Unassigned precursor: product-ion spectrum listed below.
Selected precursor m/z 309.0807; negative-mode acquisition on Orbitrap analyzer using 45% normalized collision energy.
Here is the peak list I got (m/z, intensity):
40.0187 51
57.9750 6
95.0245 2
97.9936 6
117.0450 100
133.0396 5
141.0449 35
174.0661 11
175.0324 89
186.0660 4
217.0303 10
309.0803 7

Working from [M-H]-: M = 309.0807 + 1.0073 = 310.0880 Da.
5 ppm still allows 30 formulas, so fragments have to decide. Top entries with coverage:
C16H14N4OS -2.8 ppm, 100%
C8H13ClF2N8O +3.5 ppm, 95%
C8H16ClFN8S -3.7 ppm, 98%
Fragment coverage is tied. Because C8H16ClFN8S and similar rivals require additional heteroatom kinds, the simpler C16H14N4OS is chosen (-2.8 ppm; RDBE 12).
Here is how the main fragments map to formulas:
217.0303 C10H7N3OS-, loss of C6H6N
175.0324 C9H7N2S-, loss of C7H6N2O
133.0396 C7H5N2O-, loss of C9H8N2S
117.0450 C7H5N2-, loss of C9H8N2OS
97.9936 C3H2N2S-, loss of C13H11N2O
40.0187 C2H2N-, loss of C14H11N3OS
Substructures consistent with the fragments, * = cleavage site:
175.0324 *c1csc(Nc2ccccc2)n1
133.0396 *C(=O)NCc1ccncc1
97.9936 *Nc1nc(*)cs1
Candidate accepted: O=C(NCc1ccncc1)c1csc(Nc2ccccc2)n1, C16H14N4OS.
